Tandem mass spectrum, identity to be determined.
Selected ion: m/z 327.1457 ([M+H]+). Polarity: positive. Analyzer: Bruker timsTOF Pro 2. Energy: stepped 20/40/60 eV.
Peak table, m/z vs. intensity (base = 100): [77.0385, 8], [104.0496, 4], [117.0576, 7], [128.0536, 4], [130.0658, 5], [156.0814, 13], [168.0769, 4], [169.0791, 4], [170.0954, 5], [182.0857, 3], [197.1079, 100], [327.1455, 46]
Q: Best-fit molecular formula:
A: C17H18N4O3
Q: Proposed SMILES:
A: c1ccccc1-n1nc(Cn2nc(COC)oc2=O)c2c1CCC2
